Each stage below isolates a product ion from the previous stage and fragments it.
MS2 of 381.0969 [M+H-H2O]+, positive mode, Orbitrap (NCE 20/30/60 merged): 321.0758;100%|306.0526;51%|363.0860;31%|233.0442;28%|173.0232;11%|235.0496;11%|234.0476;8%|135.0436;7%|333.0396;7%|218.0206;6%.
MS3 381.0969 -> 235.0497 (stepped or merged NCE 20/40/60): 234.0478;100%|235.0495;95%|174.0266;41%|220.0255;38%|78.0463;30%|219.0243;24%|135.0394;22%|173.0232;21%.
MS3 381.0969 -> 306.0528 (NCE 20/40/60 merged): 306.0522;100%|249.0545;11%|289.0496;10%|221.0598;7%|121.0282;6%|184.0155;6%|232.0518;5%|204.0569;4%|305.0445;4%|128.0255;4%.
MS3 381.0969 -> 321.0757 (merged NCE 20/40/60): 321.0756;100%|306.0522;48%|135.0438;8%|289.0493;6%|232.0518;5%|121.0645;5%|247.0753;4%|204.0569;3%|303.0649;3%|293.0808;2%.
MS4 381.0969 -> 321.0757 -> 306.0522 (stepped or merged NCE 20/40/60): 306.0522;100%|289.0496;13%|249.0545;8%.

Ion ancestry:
C21H17O7+ -(C3H7O2)-> C18H10O5+
C21H17O7+ -(C2H4O2)-> C19H13O5+ -(CH3)-> C18H10O5+
Formula: C21H18O8
Class: Benzenoids > Naphthacenes
Name: Daunomycinone
Smiles: COc1cccc2c1C(=O)c1c(O)c3c(c(O)c1C2=O)CC(O)(C(C)=O)CC3O
